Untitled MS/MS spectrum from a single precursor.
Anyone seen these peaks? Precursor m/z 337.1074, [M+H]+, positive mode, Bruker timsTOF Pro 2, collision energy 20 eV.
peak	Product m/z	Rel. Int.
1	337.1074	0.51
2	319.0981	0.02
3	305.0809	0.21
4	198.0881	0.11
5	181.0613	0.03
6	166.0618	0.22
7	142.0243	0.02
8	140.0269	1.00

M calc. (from [M+H]+): 337.1074 - 1.0073 = 336.1001 Da
There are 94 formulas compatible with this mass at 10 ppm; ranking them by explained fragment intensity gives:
C13H16N6O3S -1.0 ppm, 100%
C10H14F2N6O5 +2.2 ppm, 100%
C13H13F5N4O -2.5 ppm, 100%
C15H17ClN4O3 +3.6 ppm, 100%
Fragment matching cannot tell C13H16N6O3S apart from C15H17ClN4O3; the correct formula is C15H17ClN4O3 (+3.6 ppm, RDBE 9).
Assigned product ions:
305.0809 C14H14ClN4O2+, loss of methanol (CH4O)
198.0881 C8H12N3O3+, loss of C7H6ClN
166.0618 C7H8N3O2+, loss of C8H10ClNO
140.0269 C7H7ClN+, loss of C8H11N3O3
What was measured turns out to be COCCn1nc(C(=O)NC(C)c2ccc(Cl)cn2)ccc1=O, i.e. C15H17ClN4O3.
